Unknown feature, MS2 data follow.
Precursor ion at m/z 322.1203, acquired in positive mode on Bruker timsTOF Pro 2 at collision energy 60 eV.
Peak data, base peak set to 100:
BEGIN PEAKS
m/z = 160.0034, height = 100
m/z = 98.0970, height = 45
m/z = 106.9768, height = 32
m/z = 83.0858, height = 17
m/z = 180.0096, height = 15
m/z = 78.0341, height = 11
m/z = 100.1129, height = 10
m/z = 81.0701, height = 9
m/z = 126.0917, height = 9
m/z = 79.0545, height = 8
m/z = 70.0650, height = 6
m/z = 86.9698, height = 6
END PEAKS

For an [M+H]+ ion, the uncharged species has mass 322.1203 - 1.0073 = 321.1130 Da.
Formula: C13H18F3N3OS, +2.4 ppm, RDBE 5 (one of 51 candidates at 10 ppm).
Top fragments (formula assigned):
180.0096 C6H5F3NS+, loss of C7H14N2O
126.0917 C7H12NO+, loss of C6H7F3N2S
100.1129 C6H14N+, loss of C7H5F3N2OS
98.0970 C6H12N+, loss of C7H7F3N2OS
83.0858 C6H11+, loss of C7H8F3N3OS
81.0701 C6H9+, loss of C7H10F3N3OS
78.0341 C5H4N+, loss of C8H15F3N2OS
The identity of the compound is O=C(NCCc1nc(C(F)(F)F)cs1)N1CCCCCC1, formula C13H18F3N3OS.
